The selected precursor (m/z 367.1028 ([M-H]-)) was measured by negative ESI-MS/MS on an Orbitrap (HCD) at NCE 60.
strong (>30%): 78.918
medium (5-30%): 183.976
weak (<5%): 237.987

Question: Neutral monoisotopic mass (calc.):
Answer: 368.1099
Question: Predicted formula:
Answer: C17H25BrN2O2
Question: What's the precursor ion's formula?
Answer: C17H24BrN2O2-
Question: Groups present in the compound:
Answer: amide; alcohol; tertiary amine; benzene ring; piperidine; aryl bromide
Question: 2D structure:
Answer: Cc1cc(NC(=O)C(C)N2CCCC(C(C)O)C2)ccc1Br
